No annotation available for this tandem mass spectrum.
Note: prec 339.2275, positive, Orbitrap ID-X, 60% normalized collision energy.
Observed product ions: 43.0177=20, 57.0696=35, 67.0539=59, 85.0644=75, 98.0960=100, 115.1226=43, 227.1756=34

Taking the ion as [M+H]+, the neutral mass is 339.2275 - 1.0073 = 338.2202 Da.
Of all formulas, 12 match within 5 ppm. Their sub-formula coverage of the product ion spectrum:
C16H32F2N2OS -0.3 ppm, 91%
C18H30N2O4 -1.0 ppm, 100%
C12H31N6O3P +2.1 ppm, 100%
C11H30N8O2S -3.0 ppm, 100%
C11H27FN8O3 +3.6 ppm, 91%
Fragment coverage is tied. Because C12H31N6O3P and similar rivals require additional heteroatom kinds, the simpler C18H30N2O4 is chosen (-1.0 ppm; RDBE 5).
Given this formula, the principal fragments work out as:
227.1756 C12H23N2O2+, loss of C6H8O2
115.1226 C6H15N2+, loss of C12H16O4
98.0960 C6H12N+, loss of C12H19NO4
85.0644 C5H9O+, loss of C13H22N2O3
67.0539 C5H7+, loss of C13H24N2O4
57.0696 C4H9+, loss of C14H22N2O4; butyl cation
43.0177 C2H3O+, loss of C16H28N2O3
Substructure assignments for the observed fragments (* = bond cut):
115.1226 *NCC1(C)CCN(*)C1
98.0960 *CC1(C)CCN(*)C1
Record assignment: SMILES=CC1(CNC(=O)C2CCCOC2)CCN(C(=O)C2CCCOC2)C1; formula=C18H30N2O4
